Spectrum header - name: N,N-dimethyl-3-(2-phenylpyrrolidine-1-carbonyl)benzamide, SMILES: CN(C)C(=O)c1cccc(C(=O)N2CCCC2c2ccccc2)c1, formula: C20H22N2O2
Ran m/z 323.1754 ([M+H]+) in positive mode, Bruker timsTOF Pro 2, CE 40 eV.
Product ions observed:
INTENSE [above 30% of base peak]: 176.071 | MODERATE [5-30%]: 148.076, 133.029, 131.086, 120.082, 91.055 | FAINT [below 5%]: 148.040, 129.071, 116.063, 105.034, 103.019
